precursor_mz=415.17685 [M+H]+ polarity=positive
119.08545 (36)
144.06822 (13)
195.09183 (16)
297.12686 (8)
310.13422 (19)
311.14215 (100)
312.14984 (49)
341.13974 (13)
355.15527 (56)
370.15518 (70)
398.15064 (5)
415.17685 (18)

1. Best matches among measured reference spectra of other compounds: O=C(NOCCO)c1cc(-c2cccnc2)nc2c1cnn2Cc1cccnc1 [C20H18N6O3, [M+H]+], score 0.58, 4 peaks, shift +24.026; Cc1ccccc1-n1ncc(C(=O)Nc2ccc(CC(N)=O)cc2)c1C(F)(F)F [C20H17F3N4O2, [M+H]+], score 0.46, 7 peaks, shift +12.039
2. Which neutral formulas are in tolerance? C24H22N4O3 (+0.9 ppm), C13H24F6N4O4 (-1.5 ppm), C16H26N6O5S (+2.5 ppm), C23H26O7 (+4.2 ppm); 70 CHNOPSFCl formulas within 5 ppm
3. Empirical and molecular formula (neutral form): C24H22N4O3
4. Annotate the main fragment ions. 398.15064 C24H20N3O3+, 370.15518 C23H20N3O2+, 355.15527 C22H19N4O+, 341.13974 C21H17N4O+, 312.14984 C21H18N3+, 310.13422 C21H16N3+, 195.09183 C13H11N2+, 144.06822 C9H8N2+
5. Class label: Imidazoles
6. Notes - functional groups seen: carboxylic acid, amide, benzene ring, imidazole
7. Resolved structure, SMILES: Cc1cc(C(N)=O)ccc1-n1c(CCC(=O)O)ccc1-c1ccc(-n2ccnc2)cc1
8. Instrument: Orbitrap ID-X
9. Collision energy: NCE 45
